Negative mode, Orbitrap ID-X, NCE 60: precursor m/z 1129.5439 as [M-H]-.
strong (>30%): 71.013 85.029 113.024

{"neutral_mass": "1130.5509", "formula": "C55H86O24", "class": "Terpene glycosides", "groups": "carboxylic acid; ester; alcohol; glycoside", "smiles": "CC=C(C)C(=O)OC1C(O)C2(COC(C)=O)C(O)CC3(C)C(=CCC4C5(C)CCC(OC6OC(C(=O)O)C(OC7OC(CO)C(O)C(O)C7O)C(O)C6OC6OC(CO)C(O)C(O)C6O)C(C)(CO)C5CCC43C)C2CC1(C)C", "reported_from": "Aesculus chinensis, Aesculus hippocastanum"}
